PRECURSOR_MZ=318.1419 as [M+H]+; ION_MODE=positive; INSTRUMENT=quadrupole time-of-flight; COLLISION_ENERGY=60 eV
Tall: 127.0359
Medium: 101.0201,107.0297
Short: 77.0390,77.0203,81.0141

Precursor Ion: C17H18F2N3O+
Formula: C17H17F2N3O
Groups: amide, benzene ring, aryl fluoride
Smiles: O=C(c1cnccn1)N(Cc1c(F)cccc1F)C1CCCC1
